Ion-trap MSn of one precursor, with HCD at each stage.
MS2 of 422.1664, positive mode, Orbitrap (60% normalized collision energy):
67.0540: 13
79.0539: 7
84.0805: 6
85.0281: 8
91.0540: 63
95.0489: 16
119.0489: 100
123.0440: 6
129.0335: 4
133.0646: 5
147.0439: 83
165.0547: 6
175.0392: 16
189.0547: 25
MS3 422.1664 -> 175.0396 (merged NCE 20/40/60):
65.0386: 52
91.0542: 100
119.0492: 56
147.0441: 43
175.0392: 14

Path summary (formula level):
C17H28NO11+ -(C7H21NO8)-> C10H7O3+
Question: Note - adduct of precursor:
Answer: [M+NH4]+
Question: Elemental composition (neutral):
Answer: C17H24O11
Question: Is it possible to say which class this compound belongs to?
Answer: Prenol lipids / Terpene glycosides
Question: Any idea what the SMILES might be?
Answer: COC(=O)C1=COC(OC2OC(CO)C(O)C(O)C2O)C2C(CO)=CC(O)C12
Question: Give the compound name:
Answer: Deacetylasperulosidic acid methyl ester
Question: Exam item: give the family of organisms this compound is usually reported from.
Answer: Rubiaceae
